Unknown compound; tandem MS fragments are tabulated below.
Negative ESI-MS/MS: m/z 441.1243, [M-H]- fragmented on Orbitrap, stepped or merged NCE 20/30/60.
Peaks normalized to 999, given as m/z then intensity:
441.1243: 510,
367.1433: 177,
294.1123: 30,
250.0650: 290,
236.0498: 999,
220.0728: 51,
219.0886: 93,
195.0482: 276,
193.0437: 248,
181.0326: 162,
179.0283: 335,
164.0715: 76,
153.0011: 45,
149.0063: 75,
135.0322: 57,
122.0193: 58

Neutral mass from [M-H]-: 441.1243 + 1.0073 = 442.1316 Da.
141 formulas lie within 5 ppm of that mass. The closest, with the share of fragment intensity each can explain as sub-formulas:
C14H22N10O3S2 -0.5 ppm, 100%
C16H25F3N4O3S2 -1.0 ppm, 100%
C21H22N4O5S +1.1 ppm, 100%
Coverage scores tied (C21H22N4O5S, C14H22N10O3S2); formula set to C21H22N4O5S (+1.1 ppm, RDBE 13).
Candidate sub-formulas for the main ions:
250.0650 C11H12N3O2S-, loss of C10H9NO3
236.0498 C10H10N3O2S-, loss of C11H11NO3
164.0715 C9H10NO2-, loss of C12H11N3O3S
149.0063 C8H5OS-, loss of C13H16N4O4
Best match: CCOC(=O)c1ccc(NC(=O)CSc2c(C)cnc3c2c(=O)n(C)c(=O)n3C)cc1 [C21H22N4O5S]
